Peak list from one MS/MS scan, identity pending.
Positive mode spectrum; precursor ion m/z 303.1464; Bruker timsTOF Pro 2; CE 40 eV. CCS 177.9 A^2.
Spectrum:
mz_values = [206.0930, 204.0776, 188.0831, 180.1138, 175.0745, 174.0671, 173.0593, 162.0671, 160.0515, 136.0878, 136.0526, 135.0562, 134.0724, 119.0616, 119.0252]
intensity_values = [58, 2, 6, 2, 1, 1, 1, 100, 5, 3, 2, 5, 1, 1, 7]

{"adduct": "[M+H]+", "formula": "C15H18N4O3", "smiles": "N(C(=O)NCc1ccoc1)c1ccc(N2CCOCC2)nc1"}
